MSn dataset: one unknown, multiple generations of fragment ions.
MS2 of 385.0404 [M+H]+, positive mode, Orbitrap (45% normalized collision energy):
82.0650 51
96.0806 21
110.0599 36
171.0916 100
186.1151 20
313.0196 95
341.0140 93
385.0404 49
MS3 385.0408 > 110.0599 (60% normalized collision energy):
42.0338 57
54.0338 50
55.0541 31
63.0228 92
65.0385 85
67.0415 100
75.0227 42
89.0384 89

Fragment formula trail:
C15H18IN2O2+ -(C9H10INO)-> C6H8NO+
Formula: C15H17IN2O2
Smiles: O=C1C(N2CCOCC2)=CCCN1c1ccc(I)cc1
Name: 1-(4-Iodophenyl)-3-morpholino-5,6-dihydropyridin-2(1H)-one
